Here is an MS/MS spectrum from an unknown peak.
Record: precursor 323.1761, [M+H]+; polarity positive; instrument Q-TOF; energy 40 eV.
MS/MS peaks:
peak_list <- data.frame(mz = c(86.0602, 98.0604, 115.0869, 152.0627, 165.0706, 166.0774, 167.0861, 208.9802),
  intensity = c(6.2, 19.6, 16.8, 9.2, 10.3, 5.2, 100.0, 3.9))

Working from [M+H]+: M = 323.1761 - 1.0073 = 322.1688 Da.
Exam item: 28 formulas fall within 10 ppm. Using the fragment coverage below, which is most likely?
C11H24FN6O2P +1.8 ppm, 95%
C20H22N2O2 +2.2 ppm, 95%
C10H20F2N8O2 +3.4 ppm, 89%
C12H26N4O4S +4.2 ppm, 86%
C13H19FN8O +6.9 ppm, 92%
Parsimony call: C20H22N2O2 (+2.2 ppm, RDBE 11) beats C11H24FN6O2P, which covers the fragments equally but needs more heteroatom kinds.
Fragment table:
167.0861 C13H11+, loss of C7H12N2O2
165.0706 C13H9+, loss of C7H14N2O2
115.0869 C5H11N2O+, loss of C15H12O
98.0604 C5H8NO+, loss of C15H15NO
86.0602 C4H8NO+, loss of C16H15NO
Answer: C20H22N2O2, NC(=O)C1CCN(C(=O)CC(c2ccccc2)c2ccccc2)C1
